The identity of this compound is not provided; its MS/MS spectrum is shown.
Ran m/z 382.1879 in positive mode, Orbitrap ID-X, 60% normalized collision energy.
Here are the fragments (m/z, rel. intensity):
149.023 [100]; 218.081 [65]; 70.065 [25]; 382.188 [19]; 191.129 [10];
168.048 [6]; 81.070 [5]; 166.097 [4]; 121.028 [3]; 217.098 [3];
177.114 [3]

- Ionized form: [M+H]+
- neutral_monoisotopic_mass: 381.1801
- Determine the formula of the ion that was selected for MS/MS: C20H24N5O3+
- Molecular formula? C20H23N5O3
- Rings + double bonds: 12
- What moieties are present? amide, benzene ring, piperazine
- What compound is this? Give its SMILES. CCC1CN2C=NC(N3CCN(C(=O)c4ccc5c(c4)OCO5)CC3)=CC2=N1
